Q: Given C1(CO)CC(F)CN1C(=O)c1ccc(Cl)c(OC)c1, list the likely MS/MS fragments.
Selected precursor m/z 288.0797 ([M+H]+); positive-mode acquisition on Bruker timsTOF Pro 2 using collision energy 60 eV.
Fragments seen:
M/Z;rel. int. [%]
75.023;27
77.039;100
111.000;85
125.987;96
141.011;24
169.006;8
